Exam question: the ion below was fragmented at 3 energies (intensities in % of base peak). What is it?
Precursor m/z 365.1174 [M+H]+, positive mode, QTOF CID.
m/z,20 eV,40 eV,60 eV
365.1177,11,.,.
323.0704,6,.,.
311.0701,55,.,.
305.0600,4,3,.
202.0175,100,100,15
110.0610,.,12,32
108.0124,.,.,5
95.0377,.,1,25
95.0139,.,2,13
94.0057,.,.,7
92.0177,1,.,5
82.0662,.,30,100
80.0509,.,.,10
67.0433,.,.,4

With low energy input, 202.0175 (C7H8NO4S+) is the prominent product ion; with high energy input, 82.0662 (C5H8N+) is.
{"fragments": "311.0701 C13H15N2O5S+; 202.0175 C7H8NO4S+; 110.0610 C6H8NO+; 95.0139 C5H3O2+; 82.0662 C5H8N+", "formula": "C17H20N2O5S", "smiles": "o1cc(C(=O)Nc2ccccc2OCC2CC2)cc1S(=O)(=O)N(C)C", "name": "N-[2-(cyclopropylmethoxy)phenyl]-5-(dimethylsulfamoyl)furan-3-carboxamide"}
